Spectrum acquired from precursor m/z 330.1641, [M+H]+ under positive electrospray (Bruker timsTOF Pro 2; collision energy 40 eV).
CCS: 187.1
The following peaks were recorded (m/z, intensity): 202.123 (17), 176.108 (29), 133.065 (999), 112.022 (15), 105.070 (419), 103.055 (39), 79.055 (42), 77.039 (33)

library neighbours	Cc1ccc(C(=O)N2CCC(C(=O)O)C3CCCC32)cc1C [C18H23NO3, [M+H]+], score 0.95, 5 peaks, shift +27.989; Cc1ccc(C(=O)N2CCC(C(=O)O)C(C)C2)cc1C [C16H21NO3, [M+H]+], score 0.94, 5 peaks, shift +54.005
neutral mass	329.1562
formula	C18H23N3OS
smiles	Cc1cc(C)cc(C(=O)N2CCN(CCc3cscn3)CC2)c1
